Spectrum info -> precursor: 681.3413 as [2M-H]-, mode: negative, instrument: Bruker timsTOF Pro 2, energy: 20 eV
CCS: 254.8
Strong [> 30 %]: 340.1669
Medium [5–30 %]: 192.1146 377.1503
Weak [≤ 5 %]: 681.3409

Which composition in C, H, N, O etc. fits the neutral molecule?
C19H23N3O3
Compound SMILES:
O=C(NCC(C(=O)O)c1ccccc1)c1cnn(C2CCCCC2)c1
